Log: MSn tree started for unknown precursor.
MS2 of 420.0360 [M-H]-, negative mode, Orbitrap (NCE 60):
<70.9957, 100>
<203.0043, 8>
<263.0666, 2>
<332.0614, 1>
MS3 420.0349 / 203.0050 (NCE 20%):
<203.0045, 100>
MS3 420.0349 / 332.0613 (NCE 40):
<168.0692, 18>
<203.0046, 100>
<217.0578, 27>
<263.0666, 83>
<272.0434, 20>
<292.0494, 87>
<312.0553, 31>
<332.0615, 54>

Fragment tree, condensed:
C15H8F6N5OS-, minus C10H7N3OS gives C5HF6N2-
From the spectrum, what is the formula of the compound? C15H9F6N5OS
Candidate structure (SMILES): Cc1nnsc1C(=O)Nc1ccc(-n2nc(C(F)(F)F)cc2C(F)(F)F)cc1
